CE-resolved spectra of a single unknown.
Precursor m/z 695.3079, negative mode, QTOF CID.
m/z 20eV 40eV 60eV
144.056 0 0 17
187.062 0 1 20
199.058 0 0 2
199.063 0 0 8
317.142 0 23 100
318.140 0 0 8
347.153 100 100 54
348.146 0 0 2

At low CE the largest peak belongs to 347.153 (C20H19N4O2-); by high CE, 317.142 (C19H17N4O-) is largest.
ADDUCT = [2M-H]-
FRAGMENTS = 347.153 C20H19N4O2-, 317.142 C19H17N4O-, 187.062 C9H7N4O-, 144.056 C8H6N3-
FORMULA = C20H20N4O2
SMILES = O=C(c1ccc(-c2ncn[nH]2)cc1)N1CCC(CO)(c2ccccc2)C1
NAME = {3-phenyl-1-[4-(1H-1,2,4-triazol-5-yl)benzoyl]pyrrolidin-3-yl}methanol
